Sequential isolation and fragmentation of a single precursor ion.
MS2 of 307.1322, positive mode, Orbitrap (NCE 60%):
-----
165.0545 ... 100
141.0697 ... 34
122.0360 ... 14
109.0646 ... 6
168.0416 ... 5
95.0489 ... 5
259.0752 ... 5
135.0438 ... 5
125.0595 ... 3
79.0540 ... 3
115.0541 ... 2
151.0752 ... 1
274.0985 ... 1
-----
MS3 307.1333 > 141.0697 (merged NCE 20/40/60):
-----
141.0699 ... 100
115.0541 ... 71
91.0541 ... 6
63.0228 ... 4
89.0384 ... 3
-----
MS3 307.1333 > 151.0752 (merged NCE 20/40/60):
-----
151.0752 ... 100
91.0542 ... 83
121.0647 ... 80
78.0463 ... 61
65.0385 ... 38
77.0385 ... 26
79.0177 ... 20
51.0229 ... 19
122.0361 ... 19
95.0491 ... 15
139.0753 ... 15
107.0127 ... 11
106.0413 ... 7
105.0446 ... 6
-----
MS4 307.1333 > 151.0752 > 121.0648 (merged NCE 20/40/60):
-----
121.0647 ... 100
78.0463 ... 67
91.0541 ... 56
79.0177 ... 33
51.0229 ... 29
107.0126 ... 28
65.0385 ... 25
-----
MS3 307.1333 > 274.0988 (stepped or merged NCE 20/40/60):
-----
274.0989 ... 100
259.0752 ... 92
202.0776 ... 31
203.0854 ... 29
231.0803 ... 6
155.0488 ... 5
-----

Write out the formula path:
C20H19O3+ -(C9H10O3)-> C11H9+
C20H19O3+ -(C11H8O)-> C9H11O2+ -(CH2O)-> C8H9O+
C20H19O3+ -(CH5O)-> C19H14O2+
Adduct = [M+H]+
Formula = C20H18O3
Smiles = COc1ccc(C(=O)Cc2ccc3ccccc3c2)c(OC)c1
